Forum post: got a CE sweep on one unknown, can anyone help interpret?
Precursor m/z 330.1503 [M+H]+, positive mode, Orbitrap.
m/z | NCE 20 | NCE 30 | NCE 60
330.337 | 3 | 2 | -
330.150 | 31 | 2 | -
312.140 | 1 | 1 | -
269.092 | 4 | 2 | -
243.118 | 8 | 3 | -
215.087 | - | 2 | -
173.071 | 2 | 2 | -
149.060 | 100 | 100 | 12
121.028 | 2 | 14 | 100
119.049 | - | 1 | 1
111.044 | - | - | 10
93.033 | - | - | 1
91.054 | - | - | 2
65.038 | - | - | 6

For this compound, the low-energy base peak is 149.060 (C9H9O2+) and the high-energy base peak is 121.028 (C7H5O2+).
What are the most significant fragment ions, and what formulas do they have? 149.060 C9H9O2+; 121.028 C7H5O2+
Assigned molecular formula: C19H20FNO3
Q: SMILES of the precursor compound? CCOc1ccc(C(=O)N2CCOC(c3cccc(F)c3)C2)cc1
